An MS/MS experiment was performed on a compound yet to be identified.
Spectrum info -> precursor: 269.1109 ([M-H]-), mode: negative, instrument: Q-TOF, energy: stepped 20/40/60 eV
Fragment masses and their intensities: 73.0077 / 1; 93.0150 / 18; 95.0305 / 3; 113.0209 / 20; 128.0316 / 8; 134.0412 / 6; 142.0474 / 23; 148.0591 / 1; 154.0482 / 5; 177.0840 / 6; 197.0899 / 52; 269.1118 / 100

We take [M-H]-, so the intact neutral weighs 269.1109 + 1.0073 = 270.1182 Da.
At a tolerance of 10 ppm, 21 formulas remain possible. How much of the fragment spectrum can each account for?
C13H16F2N2O2 +0.7 ppm, 100%
C8H22N4O2S2 -0.9 ppm, 84%
C10H23ClN2O2S +4.8 ppm, 84%
For C13H16F2N2O2, m/z 93.0150 corresponds to C6H2F-; C8H22N4O2S2 offers no such fragment.
Top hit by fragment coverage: C13H16F2N2O2 [+0.7 ppm, RDBE 6]
MS2 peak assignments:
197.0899 C10H11F2N2-, loss of C3H4O2
142.0474 C7H6F2N-, loss of C6H9NO2
128.0316 C6H4F2N-, loss of C7H11NO2
113.0209 C6H3F2-, loss of C7H12N2O2
93.0150 C6H2F-, loss of C7H13FN2O2
Fragment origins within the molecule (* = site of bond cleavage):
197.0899 *N1CCN(c2cc(F)ccc2F)CC1
128.0316 *N(*)c1cc(F)ccc1F
113.0209 *c1cc(F)ccc1F
The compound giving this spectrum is 3-[4-(2,5-difluorophenyl)piperazin-1-yl]propanoic acid, C13H16F2N2O2, SMILES O=C(O)CCN1CCN(c2cc(F)ccc2F)CC1.
